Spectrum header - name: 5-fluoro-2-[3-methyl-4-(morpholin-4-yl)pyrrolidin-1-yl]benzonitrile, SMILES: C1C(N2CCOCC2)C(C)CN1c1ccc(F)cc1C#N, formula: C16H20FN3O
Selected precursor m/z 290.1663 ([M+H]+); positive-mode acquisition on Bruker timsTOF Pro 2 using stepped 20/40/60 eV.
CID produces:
strong (>30%): 147.036 [C8H4FN2+] 149.052 [C8H6FN2+] 203.099 [C12H12FN2+] 290.167 [C16H21FN3O+]
medium (5-30%): 120.025 [C7H3FN+] 185.064 [C12H8FN+] 186.071 [C12H9FN+] 248.120 [C13H15FN3O+]
